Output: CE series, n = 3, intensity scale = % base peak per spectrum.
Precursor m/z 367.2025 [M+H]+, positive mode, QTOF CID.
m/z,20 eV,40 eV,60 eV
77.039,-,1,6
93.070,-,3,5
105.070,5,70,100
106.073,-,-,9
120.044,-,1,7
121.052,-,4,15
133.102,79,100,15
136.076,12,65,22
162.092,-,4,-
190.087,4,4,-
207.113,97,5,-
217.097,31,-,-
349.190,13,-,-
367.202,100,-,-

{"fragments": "349.190 C22H25N2O2+; 217.097 C12H13N2O2+; 207.113 C11H15N2O2+; 136.076 C8H10NO+; 133.102 C10H13+; 121.052 C7H7NO+", "formula": "C22H26N2O3", "smiles": "COc1ccccc1N1CCC(NC(=O)C(C)(C)c2ccccc2C)C1=O", "name": "N-[1-(2-methoxyphenyl)-2-oxopyrrolidin-3-yl]-2-methyl-2-(2-methylphenyl)propanamide"}
